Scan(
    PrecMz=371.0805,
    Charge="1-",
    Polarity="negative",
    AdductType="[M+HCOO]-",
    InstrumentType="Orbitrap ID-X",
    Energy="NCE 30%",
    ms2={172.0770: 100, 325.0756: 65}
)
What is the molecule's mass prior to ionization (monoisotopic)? 326.0822
Formula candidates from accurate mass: C18H15ClN2O2 (+0.3 ppm), C15H18O6S (-0.3 ppm), C11H20ClF4O2P (-0.8 ppm), C10H19ClN4O4S (+2.3 ppm); 37 CHNOPSFCl formulas within 5 ppm
Best-fit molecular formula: C18H15ClN2O2
Major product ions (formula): 325.0756 C18H14ClN2O2-; 172.0770 C11H10NO-
Losses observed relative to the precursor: CH2O2 (formic acid from the adduct) to 325.0756
Which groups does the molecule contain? amide; benzene ring; aryl chloride
Give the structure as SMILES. Cc1ccc(-c2cc(CC(=O)Nc3ccc(Cl)cc3)no2)cc1
